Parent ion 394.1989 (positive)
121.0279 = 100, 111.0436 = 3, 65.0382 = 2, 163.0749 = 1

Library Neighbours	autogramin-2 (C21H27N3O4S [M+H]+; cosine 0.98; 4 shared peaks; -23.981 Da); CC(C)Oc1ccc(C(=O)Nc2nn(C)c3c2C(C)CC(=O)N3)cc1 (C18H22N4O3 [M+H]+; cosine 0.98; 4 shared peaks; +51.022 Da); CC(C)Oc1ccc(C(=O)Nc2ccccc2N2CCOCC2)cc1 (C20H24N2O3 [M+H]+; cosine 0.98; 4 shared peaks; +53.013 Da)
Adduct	[M+H]+
Formula	C20H23N7O2
Groups	amide, benzene ring, piperazine
Smiles	CC(C)Oc1ccc(C(=O)N2CCN(c3ccc(-n4cncn4)nn3)CC2)cc1
Instrument	Orbitrap ID-X
Collision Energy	60% (normalized)
